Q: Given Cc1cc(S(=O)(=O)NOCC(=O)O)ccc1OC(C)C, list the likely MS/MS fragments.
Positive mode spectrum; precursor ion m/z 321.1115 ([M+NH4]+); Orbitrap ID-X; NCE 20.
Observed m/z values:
dominant | 213.058 / 180.984 / 171.011
intermediate | 179.106 / 182.980 / 162.973 / 137.059
